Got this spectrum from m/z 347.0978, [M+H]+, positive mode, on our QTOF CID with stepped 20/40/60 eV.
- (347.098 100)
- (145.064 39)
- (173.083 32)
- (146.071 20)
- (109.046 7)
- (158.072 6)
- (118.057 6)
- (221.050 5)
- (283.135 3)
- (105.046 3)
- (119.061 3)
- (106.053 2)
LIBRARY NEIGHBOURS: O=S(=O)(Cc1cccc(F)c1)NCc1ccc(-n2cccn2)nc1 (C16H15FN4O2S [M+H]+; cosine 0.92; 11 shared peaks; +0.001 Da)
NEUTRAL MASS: 346.0900
CANDIDATE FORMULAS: C8H17ClF2N8OS (+0.8 ppm), C16H15FN4O2S (+1.6 ppm), C20H15N2O2P (+9.9 ppm); 102 CHNOPSFCl formulas within 10 ppm
FORMULA: C16H15FN4O2S
SMILES: O=S(=O)(Cc1ccccc1F)NCc1ccc(-n2cccn2)nc1
